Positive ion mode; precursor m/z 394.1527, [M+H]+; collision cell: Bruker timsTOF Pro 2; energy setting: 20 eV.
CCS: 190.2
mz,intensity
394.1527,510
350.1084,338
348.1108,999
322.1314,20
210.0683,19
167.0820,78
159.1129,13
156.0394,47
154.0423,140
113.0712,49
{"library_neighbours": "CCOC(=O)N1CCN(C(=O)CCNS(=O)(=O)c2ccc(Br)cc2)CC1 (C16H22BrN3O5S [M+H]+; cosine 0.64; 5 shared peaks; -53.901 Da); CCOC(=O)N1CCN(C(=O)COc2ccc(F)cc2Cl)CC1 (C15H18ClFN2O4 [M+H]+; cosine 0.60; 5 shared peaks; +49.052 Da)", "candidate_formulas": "C19H24ClN3O4 (-0.3 ppm), C18H21F2N5OS (+4.9 ppm), C18H24F4NO2P (-6.8 ppm), C12H24Cl2F3N7 (+8.1 ppm); 121 CHNOPSFCl formulas within 10 ppm", "formula": "C19H24ClN3O4", "fragments": "348.1108 C17H19ClN3O3+, 167.0820 C8H11N2O2+, 154.0423 C8H9ClN+, 113.0712 C5H9N2O+", "neutral_losses": "C2H6O (ethanol) to 348.1108", "smiles": "CCOC(=O)N1CCC(NC(=O)C2CC(=O)N(C)C2c2cccc(Cl)c2)C1"}
